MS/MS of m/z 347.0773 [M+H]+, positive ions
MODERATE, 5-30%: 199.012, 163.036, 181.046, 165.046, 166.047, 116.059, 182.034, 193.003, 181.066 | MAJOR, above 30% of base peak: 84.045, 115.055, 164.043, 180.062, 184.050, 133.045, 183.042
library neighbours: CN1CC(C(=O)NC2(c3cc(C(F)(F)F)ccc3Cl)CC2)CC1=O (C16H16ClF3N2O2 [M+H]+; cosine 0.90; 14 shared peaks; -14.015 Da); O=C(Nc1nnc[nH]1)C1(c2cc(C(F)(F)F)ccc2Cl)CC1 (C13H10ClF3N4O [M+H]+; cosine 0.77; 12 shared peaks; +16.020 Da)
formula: C15H14ClF3N2O2
name: (2R)-N-{1-[2-chloro-5-(trifluoromethyl)phenyl]cyclopropyl}-5-oxopyrrolidine-2-carboxamide
smiles: O=C1CCC(C(=O)NC2(c3cc(C(F)(F)F)ccc3Cl)CC2)N1
instrument: Bruker timsTOF Pro 2
collision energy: 60 eV
ccs: 181.1
